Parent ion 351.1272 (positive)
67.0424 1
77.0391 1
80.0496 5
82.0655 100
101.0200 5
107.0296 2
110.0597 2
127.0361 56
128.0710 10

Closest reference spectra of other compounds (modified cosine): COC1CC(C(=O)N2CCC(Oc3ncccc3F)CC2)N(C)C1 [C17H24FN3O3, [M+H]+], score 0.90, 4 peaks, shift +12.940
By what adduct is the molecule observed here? [M+H]+
Which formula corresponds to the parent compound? C16H16F2N4O3
Interpreted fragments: 128.0710 C6H10NO2+, 127.0361 C7H5F2+, 82.0655 C5H8N+
Q: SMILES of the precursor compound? O=C(Cc1cccc(F)c1F)NC1CC(C(=O)O)CC1n1ccnn1
Which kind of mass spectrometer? Bruker timsTOF Pro 2
Which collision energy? 60 eV
CCS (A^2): 170.2
